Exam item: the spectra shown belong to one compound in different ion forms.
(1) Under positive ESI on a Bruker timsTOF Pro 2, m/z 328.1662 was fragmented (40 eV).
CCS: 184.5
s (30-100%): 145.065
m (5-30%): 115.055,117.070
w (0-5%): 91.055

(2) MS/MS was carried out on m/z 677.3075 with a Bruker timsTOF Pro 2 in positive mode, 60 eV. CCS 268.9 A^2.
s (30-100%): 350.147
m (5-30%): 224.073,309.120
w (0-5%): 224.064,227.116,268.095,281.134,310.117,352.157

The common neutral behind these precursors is 327.1589 from 328.1662 as [M+H]+, 327.1591 from 677.3075 as [2M+Na]+.
Question: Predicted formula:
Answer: C18H21N3O3
Question: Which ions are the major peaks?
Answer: from the [M+H]+ precursor, 145.065 C10H9O+; 117.070 C9H9+; 115.055 C9H7+
Question: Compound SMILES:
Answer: Cc1noc(C)c1N(C)C(=O)CNC(=O)c1ccc2c(c1)CCC2
